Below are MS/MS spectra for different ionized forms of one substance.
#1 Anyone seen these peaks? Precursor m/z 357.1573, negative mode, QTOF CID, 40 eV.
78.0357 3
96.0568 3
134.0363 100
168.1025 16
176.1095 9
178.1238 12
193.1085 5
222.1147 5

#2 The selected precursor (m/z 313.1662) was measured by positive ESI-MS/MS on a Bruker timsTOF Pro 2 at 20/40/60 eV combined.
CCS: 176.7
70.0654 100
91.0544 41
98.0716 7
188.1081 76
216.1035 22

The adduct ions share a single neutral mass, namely 312.1591 from 357.1573 as [M+HCOO]-; 312.1589 from 313.1662 as [M+H]+.
Formula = C17H20N4O2
Fragments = from the [M+HCOO]- precursor, 193.1085 C9H13N4O-, 178.1238 C11H16NO-, 176.1095 C11H14NO-, 134.0363 C6H4N3O-, 78.0357 C5H4N-
Smiles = C(C(=O)N1CCCC1C(=O)Nc1cc(C)n[nH]1)c1ccccc1
